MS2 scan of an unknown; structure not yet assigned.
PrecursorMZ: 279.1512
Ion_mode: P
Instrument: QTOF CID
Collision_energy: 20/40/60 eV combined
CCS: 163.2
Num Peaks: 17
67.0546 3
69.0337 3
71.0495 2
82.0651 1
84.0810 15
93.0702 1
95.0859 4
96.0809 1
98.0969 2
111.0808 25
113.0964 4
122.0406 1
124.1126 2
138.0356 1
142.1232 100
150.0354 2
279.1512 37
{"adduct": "[M+H]+", "neutral_mass": "278.1431", "precursor_ion": "C15H20FN2O2+", "fragments": "142.1232 C8H16NO+; 113.0964 C7H13O+; 111.0808 C7H11O+; 95.0859 C7H11+; 84.0810 C5H10N+", "formula": "C15H19FN2O2", "rdbe": "7", "groups": "alcohol, tertiary amine, benzene ring, pyrrolidine, aryl fluoride", "smiles": "C1(CCCO)CCCN1Cc1nc2ccc(F)cc2o1", "name": "3-{1-[(6-fluoro-1,3-benzoxazol-2-yl)methyl]pyrrolidin-2-yl}propan-1-ol"}
